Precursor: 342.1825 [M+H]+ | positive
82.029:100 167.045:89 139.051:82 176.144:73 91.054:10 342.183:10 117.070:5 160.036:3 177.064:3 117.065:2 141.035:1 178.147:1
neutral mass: 341.1739
candidate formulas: C9H21F6N7 (-3.0 ppm), C17H20FN7 (-3.5 ppm), C19H23N3O3 (+3.8 ppm), C16H24F5NO (-7.6 ppm), C13H28FN3O4S (-9.5 ppm); 40 CHNOPSFCl formulas within 10 ppm
formula: C19H23N3O3
fragments: 176.144 C12H18N+; 167.045 C7H7N2O3+; 139.051 C6H7N2O2+; 117.070 C9H9+; 91.054 C7H7+; 82.029 C4H4NO+
groups: amide; benzene ring; piperidine; pyrimidine
smiles: Cn1c(=O)ccn(CC(=O)N2CCCCC2Cc2ccccc2)c1=O
instrument: Bruker timsTOF Pro 2
collision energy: 20/40/60 eV combined
ccs: 178.0
